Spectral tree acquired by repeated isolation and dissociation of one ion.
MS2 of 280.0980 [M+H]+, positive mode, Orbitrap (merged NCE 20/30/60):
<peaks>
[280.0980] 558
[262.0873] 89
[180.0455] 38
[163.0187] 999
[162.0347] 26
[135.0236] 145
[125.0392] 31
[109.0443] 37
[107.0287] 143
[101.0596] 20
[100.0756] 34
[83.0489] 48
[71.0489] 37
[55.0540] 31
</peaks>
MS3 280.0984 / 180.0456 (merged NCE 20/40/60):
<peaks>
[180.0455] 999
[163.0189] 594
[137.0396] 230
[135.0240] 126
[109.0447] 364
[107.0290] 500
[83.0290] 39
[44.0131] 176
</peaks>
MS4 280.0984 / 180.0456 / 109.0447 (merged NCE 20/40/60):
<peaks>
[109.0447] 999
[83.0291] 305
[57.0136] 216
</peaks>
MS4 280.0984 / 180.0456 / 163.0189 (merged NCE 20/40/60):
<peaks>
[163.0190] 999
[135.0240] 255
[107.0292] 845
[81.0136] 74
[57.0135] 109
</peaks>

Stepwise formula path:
C14H15FNO4+, minus C5H8O2 gives C9H7FNO2+, minus C2HNO2 gives C7H6F+
C14H15FNO4+, minus C5H8O2 gives C9H7FNO2+, minus H3N gives C9H4FO2+
- Predicted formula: C14H14FNO4
- 2D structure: O=C(NC1(CO)CCOC1)c1cc(F)cc2ccoc12
